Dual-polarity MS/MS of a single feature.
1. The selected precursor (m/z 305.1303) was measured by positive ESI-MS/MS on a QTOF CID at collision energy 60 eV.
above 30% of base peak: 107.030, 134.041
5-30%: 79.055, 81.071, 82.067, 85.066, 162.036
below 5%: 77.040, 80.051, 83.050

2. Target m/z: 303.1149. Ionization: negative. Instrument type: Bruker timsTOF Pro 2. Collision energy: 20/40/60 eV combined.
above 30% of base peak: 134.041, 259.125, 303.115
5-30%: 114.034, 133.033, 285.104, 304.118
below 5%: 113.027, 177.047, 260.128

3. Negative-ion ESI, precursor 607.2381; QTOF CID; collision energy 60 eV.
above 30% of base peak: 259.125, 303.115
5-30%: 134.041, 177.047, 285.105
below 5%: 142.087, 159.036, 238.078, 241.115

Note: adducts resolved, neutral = 304.1230 from 305.1303 as [M+H]+, 304.1222 from 303.1149 as [M-H]-, 304.1227 from 607.2381 as [2M-H]-.
1. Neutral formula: C16H17FN2O3
2. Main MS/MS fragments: from the [M-H]- precursor, 285.104 C16H14FN2O2-; 259.125 C15H16FN2O-; 134.041 C8H5FN-; 133.033 C8H4FN-; 114.034 C8H4N-
3. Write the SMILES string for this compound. C1CC(CC(=O)O)CCN1C(=O)c1cc2c(F)cccc2[nH]1
